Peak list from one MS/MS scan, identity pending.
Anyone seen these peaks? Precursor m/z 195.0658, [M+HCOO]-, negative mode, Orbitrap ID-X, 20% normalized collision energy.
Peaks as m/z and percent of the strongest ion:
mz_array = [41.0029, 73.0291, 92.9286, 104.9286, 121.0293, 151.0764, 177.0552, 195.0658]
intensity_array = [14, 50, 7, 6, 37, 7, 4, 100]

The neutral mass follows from [M+HCOO]- as 195.0658 - 44.9982 = 150.0676 Da.
5 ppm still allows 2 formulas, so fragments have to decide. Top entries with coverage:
C4H11ClN4 +2.5 ppm, 85%
C9H10O2 -3.2 ppm, 90%
We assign C9H10O2, which fits the MS/MS peaks best (-3.2 ppm; RDBE = 5).
Proposed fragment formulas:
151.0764 C9H11O2-, loss of CO2
121.0293 C7H5O2-, loss of C3H6O2
Interpreted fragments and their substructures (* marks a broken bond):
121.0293 *Cc1ccc(O)c(O)c1
NPClassifier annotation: Shikimates and Phenylpropanoids > Phenylpropanoids (C6-C3) > Cinnamic acids and derivatives
Taxonomic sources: Piper betle, Dracaena draco, Dracaena cambodiana and 1 more
Spectrum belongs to 4-Allylpyrocatechol (C9H10O2); structure given as C=CCc1ccc(O)c(O)c1.
